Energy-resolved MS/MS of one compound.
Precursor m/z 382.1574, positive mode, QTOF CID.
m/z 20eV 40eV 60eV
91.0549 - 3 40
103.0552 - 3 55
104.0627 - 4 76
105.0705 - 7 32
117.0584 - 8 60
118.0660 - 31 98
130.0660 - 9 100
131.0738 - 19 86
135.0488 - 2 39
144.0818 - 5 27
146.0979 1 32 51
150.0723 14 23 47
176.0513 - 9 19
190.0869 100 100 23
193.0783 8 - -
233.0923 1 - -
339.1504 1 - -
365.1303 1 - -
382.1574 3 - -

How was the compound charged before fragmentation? [M+H]+
Exercise: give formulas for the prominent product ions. 176.0513 C10H7FNO+, 150.0723 C9H9FN+, 135.0488 C8H6FN+
Provide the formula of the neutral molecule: C21H20FN3O3
Canonical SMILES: Cc1c(F)ccc2[nH]c(C(=O)NC(C)c3cccc(N4CCOC4=O)c3)cc12
